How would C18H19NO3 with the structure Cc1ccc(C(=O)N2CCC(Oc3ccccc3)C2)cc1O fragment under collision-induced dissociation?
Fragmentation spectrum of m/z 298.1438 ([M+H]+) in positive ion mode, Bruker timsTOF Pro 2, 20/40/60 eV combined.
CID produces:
135.045	100
298.144	29
77.039	24
107.050	22
79.055	13
204.103	2
Collision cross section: 170.5
